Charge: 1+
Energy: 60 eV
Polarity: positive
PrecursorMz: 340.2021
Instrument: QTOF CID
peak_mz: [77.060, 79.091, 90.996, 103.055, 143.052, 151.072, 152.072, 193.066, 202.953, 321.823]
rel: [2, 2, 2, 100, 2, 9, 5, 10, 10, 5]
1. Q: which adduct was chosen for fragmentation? [M+H]+
2. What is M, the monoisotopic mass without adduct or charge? 339.1947
3. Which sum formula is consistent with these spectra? C20H25N3O2
4. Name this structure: N-[(1R)-1-(3-hydroxyphenyl)ethyl]-4-(3-methylphenyl)piperazine-1-carboxamide
5. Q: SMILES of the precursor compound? Oc1cccc(C(C)NC(=O)N2CCN(c3cccc(C)c3)CC2)c1
